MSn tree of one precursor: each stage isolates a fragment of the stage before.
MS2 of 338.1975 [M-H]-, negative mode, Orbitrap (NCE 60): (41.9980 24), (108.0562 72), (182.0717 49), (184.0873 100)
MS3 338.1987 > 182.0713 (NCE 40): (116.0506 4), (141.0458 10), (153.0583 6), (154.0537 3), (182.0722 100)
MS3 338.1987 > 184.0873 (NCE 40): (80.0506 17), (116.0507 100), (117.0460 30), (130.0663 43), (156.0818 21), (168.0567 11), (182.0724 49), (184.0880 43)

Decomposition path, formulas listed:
C19H24N5O- -(C8H16N2O)-> C11H8N3-
C19H24N5O- -(C8H14N2O)-> C11H10N3-
Q: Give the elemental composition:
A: C19H25N5O
Q: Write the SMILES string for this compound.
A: Cc1ccc(Nc2cccc(C(=O)NCC3(C)CCNCC3)c2)nn1
